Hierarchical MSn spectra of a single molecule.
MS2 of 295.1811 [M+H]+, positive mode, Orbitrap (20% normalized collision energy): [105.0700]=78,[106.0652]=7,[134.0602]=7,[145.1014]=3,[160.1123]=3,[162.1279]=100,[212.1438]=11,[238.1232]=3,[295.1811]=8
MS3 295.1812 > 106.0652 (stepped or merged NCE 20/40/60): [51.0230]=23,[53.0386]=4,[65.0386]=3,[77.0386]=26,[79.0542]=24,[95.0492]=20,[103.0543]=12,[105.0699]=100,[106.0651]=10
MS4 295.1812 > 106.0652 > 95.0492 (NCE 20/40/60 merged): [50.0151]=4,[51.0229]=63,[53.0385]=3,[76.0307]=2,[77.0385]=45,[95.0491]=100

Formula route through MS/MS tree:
C19H23N2O+ -(C12H15NO)-> C7H8N+
1. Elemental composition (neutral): C19H22N2O
2. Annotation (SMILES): Cc1ccccc1CN(C(=O)c1[nH]ccc1C1CC1)C1CC1
